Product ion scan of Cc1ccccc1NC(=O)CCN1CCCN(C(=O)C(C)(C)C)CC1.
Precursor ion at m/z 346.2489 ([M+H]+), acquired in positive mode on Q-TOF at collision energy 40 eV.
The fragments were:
"m/z (Th)","Rel. Int."
"113.1077","5"
"142.1231","15"
"154.1234","100"
"197.1653","19"
CCS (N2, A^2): 185.6
